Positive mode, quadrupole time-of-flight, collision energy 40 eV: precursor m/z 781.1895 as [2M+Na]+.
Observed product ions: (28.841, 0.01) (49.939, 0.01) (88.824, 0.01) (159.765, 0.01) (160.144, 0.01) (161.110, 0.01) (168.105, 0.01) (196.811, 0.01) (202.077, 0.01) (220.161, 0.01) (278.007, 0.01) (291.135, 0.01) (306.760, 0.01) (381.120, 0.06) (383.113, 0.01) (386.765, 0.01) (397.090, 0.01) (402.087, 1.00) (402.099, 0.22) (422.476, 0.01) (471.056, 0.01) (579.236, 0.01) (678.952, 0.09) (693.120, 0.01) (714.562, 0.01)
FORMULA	C20H17N3O3S
PRECURSOR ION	C40H34N6NaO6S2+
SMILES	Cc1ccc(S(=O)(=O)c2ccc(Cn3nc4ccccn4c3=O)cc2)cc1
